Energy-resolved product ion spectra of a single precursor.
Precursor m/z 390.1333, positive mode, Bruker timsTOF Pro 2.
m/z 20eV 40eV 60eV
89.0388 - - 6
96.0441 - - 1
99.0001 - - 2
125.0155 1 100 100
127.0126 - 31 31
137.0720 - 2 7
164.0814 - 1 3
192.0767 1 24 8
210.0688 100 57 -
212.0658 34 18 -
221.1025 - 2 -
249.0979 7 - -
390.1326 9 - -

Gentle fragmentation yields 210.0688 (C11H13ClNO+) as the main ion, while stronger fragmentation makes 125.0155 (C7H6Cl+) the main ion.
1. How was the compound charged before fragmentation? [M+H]+
2. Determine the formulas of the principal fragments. 210.0688 C11H13ClNO+, 192.0767 C9H10N3O2+, 125.0155 C7H6Cl+
3. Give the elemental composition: C18H20ClN5O3
4. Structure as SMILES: Cn1c(=O)c2c(ncn2CCCC(=O)NCc2cccc(Cl)c2)n(C)c1=O
5. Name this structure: N-[(3-chlorophenyl)methyl]-4-(1,3-dimethyl-2,6-dioxo-2,3,6,7-tetrahydro-1H-purin-7-yl)butanamide
